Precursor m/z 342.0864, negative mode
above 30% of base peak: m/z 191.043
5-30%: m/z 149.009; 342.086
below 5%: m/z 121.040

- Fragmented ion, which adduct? [M-H]-
- What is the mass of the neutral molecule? 343.0944
- Candidate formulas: C11H21NO9S (-0.1 ppm), C20H16ClF2N (-0.7 ppm), C15H13F4N3O2 (-2.1 ppm), C12H14FN5O6 (+2.5 ppm), C14H14N7O2P (-2.9 ppm); 44 CHNOPSFCl formulas within 5 ppm
- From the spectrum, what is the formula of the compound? C15H13F4N3O2
- Report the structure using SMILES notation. Cc1ccc(F)cc1NC(=O)C(C)n1nc(C(F)(F)F)ccc1=O
- Instrument: Orbitrap ID-X
- Which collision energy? NCE 15%
